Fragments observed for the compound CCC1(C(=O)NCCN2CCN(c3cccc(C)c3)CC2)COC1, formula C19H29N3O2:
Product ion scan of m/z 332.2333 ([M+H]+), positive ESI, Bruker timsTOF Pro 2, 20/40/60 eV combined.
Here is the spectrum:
126.0918 [100] 332.2340 [62] 156.1023 [13] 177.1391 [10] 83.0493 [8] 134.0967 [4]
